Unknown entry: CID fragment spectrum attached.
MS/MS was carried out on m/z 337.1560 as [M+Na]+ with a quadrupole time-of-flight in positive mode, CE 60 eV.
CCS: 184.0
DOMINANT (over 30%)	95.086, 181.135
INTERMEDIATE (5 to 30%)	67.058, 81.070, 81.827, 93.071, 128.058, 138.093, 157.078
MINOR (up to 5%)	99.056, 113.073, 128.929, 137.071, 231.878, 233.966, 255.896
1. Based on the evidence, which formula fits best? C15H26N2O3S
2. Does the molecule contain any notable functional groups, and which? sulfone; urea; pyrrolidine
3. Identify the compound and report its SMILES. O=C(NCCS(=O)(=O)CC1CCC1)N1CC2CCCC2C1
4. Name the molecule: N-(2-cyclobutylmethanesulfonylethyl)-octahydrocyclopenta[c]pyrrole-2-carboxamide
